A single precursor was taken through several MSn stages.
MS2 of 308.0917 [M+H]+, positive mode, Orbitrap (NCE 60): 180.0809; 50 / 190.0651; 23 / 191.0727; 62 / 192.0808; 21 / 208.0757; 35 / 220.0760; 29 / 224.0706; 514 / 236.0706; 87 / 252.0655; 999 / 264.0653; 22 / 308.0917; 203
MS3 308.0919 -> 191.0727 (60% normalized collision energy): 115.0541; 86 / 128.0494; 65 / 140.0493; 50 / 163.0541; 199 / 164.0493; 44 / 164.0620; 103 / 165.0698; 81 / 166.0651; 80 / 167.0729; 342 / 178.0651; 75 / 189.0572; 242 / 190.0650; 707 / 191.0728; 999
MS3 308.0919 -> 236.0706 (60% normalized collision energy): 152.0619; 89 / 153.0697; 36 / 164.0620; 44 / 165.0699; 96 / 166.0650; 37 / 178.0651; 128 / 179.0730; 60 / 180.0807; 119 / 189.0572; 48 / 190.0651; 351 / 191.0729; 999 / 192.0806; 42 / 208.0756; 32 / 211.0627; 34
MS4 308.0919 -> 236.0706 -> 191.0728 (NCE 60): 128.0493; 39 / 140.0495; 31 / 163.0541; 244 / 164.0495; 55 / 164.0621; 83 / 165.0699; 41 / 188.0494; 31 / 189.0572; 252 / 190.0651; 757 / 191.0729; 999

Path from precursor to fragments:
C18H14NO4+ -(C4H5O4)-> C14H9N+
C18H14NO4+ -(C3H4O2)-> C15H10NO2+ -(CHO2)-> C14H9N+
- What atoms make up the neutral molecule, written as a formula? C18H13NO4
- Output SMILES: O=C(O)c1cc(-c2ccc3c(c2)OCCO3)nc2ccccc12
- Substance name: 2-(2,3-dihydro-1,4-benzodioxin-6-yl)quinoline-4-carboxylic acid
